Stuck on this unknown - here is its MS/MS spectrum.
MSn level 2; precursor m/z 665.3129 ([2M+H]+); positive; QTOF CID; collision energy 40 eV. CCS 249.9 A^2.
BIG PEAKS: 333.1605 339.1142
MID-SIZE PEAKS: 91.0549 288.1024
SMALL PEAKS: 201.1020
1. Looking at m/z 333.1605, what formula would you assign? C21H21N2O2+
2. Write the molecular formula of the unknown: C21H20N2O2
3. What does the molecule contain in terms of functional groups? amide; benzene ring
4. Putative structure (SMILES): CN(C)C(=O)c1ccc(NC(=O)Cc2cccc3ccccc23)cc1
